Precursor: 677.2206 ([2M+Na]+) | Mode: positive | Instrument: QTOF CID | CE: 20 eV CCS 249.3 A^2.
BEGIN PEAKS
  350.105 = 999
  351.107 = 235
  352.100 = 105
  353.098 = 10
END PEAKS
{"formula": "C16H17N5OS", "precursor_ion": "C32H34N10NaO2S2+"}
